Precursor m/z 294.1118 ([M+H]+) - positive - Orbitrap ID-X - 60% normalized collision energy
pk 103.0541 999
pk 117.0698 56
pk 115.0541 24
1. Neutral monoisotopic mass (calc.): 293.1052
2. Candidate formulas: C12H16N5O2P (+1.2 ppm), C10H16F5NO3 (-1.7 ppm), C18H15NO3 (-2.3 ppm), C10H17ClFN5O2 (-3.3 ppm), C7H17F2N3O7 (+3.6 ppm); 16 CHNOPSFCl formulas within 5 ppm
3. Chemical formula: C18H15NO3
4. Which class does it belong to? Oxazoles
5. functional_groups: carboxylic acid; benzene ring
6. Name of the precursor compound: oxaprozin
7. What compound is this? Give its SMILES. O=C(O)CCc1nc(-c2ccccc2)c(-c2ccccc2)o1
